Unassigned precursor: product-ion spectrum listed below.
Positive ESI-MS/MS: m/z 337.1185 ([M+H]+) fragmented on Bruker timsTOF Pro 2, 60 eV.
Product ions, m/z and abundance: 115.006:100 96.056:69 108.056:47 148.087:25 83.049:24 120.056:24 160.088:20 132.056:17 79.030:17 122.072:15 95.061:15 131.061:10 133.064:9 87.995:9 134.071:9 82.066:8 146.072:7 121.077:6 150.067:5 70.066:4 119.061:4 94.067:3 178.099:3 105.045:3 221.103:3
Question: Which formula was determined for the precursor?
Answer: C14H18ClN6O2+
Question: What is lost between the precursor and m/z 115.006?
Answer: C10H14N4O2
Question: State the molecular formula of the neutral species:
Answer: C14H17ClN6O2
Question: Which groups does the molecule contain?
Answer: amide, aniline nitrogen, pyrazole, pyrimidine, aryl chloride
Question: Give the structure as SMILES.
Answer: O=C(Cn1cc(Cl)cn1)NC1CCOCC1Nc1ccncn1
